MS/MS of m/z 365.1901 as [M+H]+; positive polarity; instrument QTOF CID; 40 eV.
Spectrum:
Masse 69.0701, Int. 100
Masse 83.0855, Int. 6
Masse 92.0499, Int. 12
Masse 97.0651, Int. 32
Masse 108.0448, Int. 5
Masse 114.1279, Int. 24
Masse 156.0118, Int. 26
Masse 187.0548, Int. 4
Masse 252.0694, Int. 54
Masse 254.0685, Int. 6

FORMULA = C19H28N2O3S
SMILES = CN(C1CCCCC1)S(=O)(=O)c1ccccc1NC(=O)C1CCCC1
